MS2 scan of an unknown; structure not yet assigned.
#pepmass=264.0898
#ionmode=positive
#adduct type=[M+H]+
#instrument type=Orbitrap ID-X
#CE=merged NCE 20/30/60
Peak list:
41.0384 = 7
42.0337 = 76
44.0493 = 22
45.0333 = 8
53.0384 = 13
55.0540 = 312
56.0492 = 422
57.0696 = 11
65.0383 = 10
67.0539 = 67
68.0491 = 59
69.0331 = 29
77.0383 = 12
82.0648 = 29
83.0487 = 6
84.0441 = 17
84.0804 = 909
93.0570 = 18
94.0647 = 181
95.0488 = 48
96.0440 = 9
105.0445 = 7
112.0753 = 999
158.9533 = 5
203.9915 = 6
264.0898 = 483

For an [M+H]+ ion, the uncharged species has mass 264.0898 - 1.0073 = 263.0825 Da.
Taking C13H14ClN3O from the 12 candidates at 5 ppm (-0.1 ppm error, RDBE 8).
Main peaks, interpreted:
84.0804 C5H10N+, loss of C8H5ClN2O; tetrahydropyridinium (piperidine type)
68.0491 C4H6N+, loss of C9H9ClN2O
67.0539 C5H7+, loss of C8H8ClN3O
56.0492 C3H6N+, loss of C10H9ClN2O
55.0540 C4H7+, loss of C9H8ClN3O
42.0337 C2H4N+, loss of C11H11ClN2O
Product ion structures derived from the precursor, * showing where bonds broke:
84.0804 *C1CCNCC1
68.0491 *CCNCC*
It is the C13H14ClN3O compound drawn as Clc1ccc(-c2noc(C3CCNCC3)n2)cc1.
